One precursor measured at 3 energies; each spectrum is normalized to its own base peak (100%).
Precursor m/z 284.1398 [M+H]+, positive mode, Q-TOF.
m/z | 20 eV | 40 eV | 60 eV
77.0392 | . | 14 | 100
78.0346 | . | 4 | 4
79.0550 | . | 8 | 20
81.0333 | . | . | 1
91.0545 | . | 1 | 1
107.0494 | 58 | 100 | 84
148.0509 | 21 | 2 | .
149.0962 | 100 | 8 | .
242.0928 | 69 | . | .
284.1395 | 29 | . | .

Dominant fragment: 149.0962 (C10H13O+) at low energy, 77.0392 (C6H5+) at high energy.
Fragments: 242.0928 C13H12N3O2+, 149.0962 C10H13O+, 148.0509 C7H6N3O+, 107.0494 C7H7O+, 79.0550 C6H7+, 77.0392 C6H5+
Formula: C16H17N3O2
Smiles: CC(C)Oc1cccc(Cn2nc3ccccn3c2=O)c1
